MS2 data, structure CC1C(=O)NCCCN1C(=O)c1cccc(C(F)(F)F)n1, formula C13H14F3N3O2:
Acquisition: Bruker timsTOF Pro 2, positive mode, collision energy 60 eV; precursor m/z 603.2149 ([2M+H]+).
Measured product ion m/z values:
Faint, ≤ 5 %	84.0808, 187.0472
Moderate, 5–30 %	174.0156, 130.0872
Intense, > 30 %	231.0741
CCS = 223.8
